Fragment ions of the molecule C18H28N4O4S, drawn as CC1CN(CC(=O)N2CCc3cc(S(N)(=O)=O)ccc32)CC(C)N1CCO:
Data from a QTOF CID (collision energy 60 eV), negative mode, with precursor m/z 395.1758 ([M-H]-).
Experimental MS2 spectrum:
MAJOR:
195.0226 [C8H7N2O2S-] 196.0301 [C8H8N2O2S-] 197.0413
MODERATE:
77.9649 [NO2S-] 78.9734 [HNO2S-] 132.0452 181.0190 196.0335 266.0759
MINOR:
131.0583 179.0015 181.0298
